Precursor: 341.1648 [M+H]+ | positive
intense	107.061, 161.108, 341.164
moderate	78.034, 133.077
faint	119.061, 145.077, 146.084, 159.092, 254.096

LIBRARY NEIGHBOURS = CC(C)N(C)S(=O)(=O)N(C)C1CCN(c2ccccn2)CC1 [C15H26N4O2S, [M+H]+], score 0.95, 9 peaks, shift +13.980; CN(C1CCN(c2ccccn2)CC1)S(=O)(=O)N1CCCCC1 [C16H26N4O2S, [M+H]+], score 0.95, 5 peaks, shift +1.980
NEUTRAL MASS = 340.1569
CANDIDATE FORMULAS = C15H24N4O3S (+1.8 ppm), C10H19F3N8O2 (-2.3 ppm), C13H26F2N4S2 (+2.4 ppm), C13H29N2O4PS (-3.1 ppm), C14H29ClN2O3S (-3.6 ppm); 46 CHNOPSFCl formulas within 10 ppm
FORMULA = C15H24N4O3S
FRAGMENTS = 161.108 C10H13N2+; 159.092 C10H11N2+; 133.077 C8H9N2+; 107.061 C6H7N2+; 78.034 C5H4N+
RDBE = 6
SMILES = CN(C1CCN(c2ccccn2)CC1)S(=O)(=O)N1CCOCC1
INSTRUMENT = Bruker timsTOF Pro 2
COLLISION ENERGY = stepped 20/40/60 eV
CCS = 175.0
